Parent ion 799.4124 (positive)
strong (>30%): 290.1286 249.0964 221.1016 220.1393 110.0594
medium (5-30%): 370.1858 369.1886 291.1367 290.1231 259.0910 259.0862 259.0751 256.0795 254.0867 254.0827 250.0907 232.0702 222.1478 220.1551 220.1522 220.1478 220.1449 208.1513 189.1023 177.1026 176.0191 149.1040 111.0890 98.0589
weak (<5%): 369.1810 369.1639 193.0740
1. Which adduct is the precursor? [2M+H]+
2. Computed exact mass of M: 399.2019
3. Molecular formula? C19H25N7O3
4. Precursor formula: C38H51N14O6+
5. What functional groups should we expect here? lactam; nitrile; pyrazole; pyrimidine
6. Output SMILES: Cc1nn(C)c(C)c1C1C(CNc2c(C#N)c(=O)n(C)c(=O)n2C)CC(=O)N1C
7. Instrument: Bruker timsTOF Pro 2
8. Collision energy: 60 eV
9. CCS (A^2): 267.1
